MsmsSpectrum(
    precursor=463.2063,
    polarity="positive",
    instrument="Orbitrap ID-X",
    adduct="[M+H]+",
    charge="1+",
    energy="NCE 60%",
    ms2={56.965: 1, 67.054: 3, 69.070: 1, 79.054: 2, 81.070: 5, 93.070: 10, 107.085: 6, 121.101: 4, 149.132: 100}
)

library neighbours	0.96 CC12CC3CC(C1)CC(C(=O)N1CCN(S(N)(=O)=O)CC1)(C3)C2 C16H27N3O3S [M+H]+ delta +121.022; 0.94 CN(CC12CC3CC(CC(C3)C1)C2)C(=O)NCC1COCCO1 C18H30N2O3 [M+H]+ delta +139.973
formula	C24H31FN2O4S
smiles	O=C(NS(=O)(=O)N1CCC1)c1cc(C2CC2)c(OCC23CC4CC(CC(C4)C2)C3)cc1F
